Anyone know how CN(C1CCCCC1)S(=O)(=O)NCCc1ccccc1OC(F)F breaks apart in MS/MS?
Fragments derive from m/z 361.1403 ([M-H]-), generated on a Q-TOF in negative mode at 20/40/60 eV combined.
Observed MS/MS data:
107.051|100 134.061|4 157.047|6 176.075|7 191.086|3 198.024|8 311.144|22 361.141|72
